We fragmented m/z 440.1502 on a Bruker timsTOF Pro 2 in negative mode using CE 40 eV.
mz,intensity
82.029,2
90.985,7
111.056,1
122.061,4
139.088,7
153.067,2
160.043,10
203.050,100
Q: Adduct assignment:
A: [M+HCOO]-
Q: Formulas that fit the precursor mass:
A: C18H25N3O5S (+1.3 ppm), C17H27ClFNO6 (+2.3 ppm), C14H26F5N3S2 (+8.0 ppm); 117 CHNOPSFCl formulas within 10 ppm
Q: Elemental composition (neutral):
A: C18H25N3O5S
Q: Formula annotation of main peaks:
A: 203.050 C7H11N2O3S-, 160.043 C6H10NO2S-, 139.088 C7H11N2O-, 122.061 C7H8NO-, 90.985 C2H3O2S-
Q: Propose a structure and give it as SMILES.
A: CC(C)Oc1ccc(CNC(=O)N2CC3(C2)C(C(N)=O)CCS3(=O)=O)cc1
